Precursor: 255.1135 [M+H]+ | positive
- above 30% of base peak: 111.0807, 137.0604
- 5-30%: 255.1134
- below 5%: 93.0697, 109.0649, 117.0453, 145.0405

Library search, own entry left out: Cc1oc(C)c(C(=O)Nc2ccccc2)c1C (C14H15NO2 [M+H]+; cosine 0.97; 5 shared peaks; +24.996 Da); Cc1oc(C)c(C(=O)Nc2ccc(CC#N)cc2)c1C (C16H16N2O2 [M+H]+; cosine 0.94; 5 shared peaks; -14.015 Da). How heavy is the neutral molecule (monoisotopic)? 254.1055. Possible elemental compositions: C9H20Cl2N4 (-1.1 ppm), C15H14N2O2 (+2.7 ppm), C7H18N4O4S (+5.3 ppm), C8H11FN8O (+8.8 ppm), C11H20ClFO3 (-9.0 ppm); 18 CHNOPSFCl formulas within 10 ppm. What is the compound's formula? C15H14N2O2. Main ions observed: 145.0405 C8H5N2O+; 137.0604 C8H9O2+; 111.0807 C7H11O+. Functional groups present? amide, nitrile, benzene ring, furan. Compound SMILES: Cc1oc(C)c(C(=O)Nc2cccc(C#N)c2)c1C. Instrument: Bruker timsTOF Pro 2. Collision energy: 20 eV. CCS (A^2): 163.3.
